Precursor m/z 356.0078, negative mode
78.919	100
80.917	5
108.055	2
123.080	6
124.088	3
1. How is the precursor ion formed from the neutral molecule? [M-H]-
2. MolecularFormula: C13H16BrN3O2S
3. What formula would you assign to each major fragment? 78.919 Br-
4. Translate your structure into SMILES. Cc1cccc(S(=O)(=O)Nc2cc(C(C)C)n[nH]2)c1Br
5. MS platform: Bruker timsTOF Pro 2
6. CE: 60 eV
7. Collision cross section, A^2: 171.4
